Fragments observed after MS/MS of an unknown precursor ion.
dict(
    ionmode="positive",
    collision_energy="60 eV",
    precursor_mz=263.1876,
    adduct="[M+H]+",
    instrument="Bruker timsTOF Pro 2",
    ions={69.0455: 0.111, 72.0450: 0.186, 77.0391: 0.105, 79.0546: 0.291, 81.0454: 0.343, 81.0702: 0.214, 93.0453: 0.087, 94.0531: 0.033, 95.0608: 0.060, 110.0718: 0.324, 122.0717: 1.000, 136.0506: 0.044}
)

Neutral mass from [M+H]+: 263.1876 - 1.0073 = 262.1803 Da.
Q: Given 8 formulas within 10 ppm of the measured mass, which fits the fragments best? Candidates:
C11H23FN4O2 -0.7 ppm, 14%
C12H27N2O2P -2.6 ppm, 14%
C14H22N4O +3.7 ppm, 84%
C11H26N4OS -9.2 ppm, 14%
C7H19FN10 +9.6 ppm, 33%
Of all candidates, C14H22N4O explains the product ions best (+3.7 ppm, RDBE 6).
What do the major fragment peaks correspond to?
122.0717 C6H8N3+, loss of C8H15NO
110.0718 C5H8N3+, loss of C9H15NO
81.0702 C6H9+, loss of C8H14N4O
81.0454 C4H5N2+, loss of C10H18N2O
79.0546 C6H7+, loss of C8H16N4O
These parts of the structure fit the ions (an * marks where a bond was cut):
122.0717 *CNc1ccnc(C)n1
110.0718 *Nc1ccnc(C)n1
81.0702 *CC1(*)CCCC1
81.0454 *c1ccnc(*)n1
With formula C14H22N4O, the structure that explains the spectrum is Cc1nccc(NCC2(C(=O)N(C)C)CCCC2)n1.
